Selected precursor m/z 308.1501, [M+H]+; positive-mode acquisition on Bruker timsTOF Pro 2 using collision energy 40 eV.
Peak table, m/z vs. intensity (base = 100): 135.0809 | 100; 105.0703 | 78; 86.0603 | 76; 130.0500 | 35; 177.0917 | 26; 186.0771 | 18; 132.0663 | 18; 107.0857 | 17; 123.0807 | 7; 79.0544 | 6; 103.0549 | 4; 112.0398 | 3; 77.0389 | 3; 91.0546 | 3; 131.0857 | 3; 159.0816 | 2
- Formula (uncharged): C16H21NO5
- Give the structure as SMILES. Cc1cccc(OCCC(=O)N2CCOCC2C(=O)O)c1C
